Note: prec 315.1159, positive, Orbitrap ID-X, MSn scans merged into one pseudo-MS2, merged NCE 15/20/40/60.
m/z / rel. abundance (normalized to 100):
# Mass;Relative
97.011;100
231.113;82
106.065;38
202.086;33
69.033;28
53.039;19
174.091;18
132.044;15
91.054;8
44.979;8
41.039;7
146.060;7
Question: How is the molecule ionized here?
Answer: [M+H]+
Question: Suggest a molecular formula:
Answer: C17H18N2O2S
Question: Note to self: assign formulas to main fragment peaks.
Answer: 231.113 C13H15N2O2+; 202.086 C12H12NO2+; 106.065 C7H8N+; 97.011 C5H5S+; 69.033 C4H5O+
Question: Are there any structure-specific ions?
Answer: 91.054 = benzyl/tropylium
Question: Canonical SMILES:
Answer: O=C(Cc1ccc(NC(=O)C2CC2)cc1)NCc1cccs1
